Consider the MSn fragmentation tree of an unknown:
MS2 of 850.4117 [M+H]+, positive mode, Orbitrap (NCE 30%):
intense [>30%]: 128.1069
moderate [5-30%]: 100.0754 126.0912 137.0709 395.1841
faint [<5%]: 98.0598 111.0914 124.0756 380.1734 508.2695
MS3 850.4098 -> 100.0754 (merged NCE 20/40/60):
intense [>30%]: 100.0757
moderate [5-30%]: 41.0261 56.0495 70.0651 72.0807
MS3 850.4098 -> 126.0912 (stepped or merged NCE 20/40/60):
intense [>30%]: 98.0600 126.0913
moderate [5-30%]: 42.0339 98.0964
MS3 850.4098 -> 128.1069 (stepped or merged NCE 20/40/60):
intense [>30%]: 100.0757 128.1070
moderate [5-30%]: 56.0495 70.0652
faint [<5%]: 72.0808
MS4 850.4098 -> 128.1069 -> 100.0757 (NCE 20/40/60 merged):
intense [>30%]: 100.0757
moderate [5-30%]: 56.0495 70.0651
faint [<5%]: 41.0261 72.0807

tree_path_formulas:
C42H52N13O7+ -(C37H42N12O6)-> C5H10NO+
C42H52N13O7+ -(C35H40N12O6)-> C7H12NO+
C42H52N13O7+ -(C35H38N12O6)-> C7H14NO+ -(C2H4)-> C5H10NO+
FORMULA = C42H51N13O7
NAME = diABZI STING agonist-1
SMILES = CCn1nc(C)cc1C(=O)Nc1nc2cc(C(N)=O)cc(OC)c2n1CC=CCn1c(NC(=O)c2cc(C)nn2CC)nc2cc(C(N)=O)cc(OCCCN3CCOCC3)c21
